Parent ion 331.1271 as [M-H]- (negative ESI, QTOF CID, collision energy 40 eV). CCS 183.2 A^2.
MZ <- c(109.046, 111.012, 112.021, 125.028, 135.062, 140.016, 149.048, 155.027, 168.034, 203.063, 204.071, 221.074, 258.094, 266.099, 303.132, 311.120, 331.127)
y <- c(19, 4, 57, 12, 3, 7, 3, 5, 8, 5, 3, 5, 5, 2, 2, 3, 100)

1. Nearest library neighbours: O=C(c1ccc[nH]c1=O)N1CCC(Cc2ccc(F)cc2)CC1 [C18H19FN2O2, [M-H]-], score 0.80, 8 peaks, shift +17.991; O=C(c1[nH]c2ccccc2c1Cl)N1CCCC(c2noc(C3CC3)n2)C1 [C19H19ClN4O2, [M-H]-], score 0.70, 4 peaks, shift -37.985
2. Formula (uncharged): C18H18F2N2O2
3. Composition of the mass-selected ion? C18H17F2N2O2-
4. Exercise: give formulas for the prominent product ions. 125.028 C6H4FNO-, 112.021 C5H3FNO-, 109.046 C7H6F-
5. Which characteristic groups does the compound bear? amide, benzene ring, pyridine, piperidine, aryl fluoride
6. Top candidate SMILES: O=C(c1cc(F)cnc1O)N1CCC(Cc2cccc(F)c2)CC1
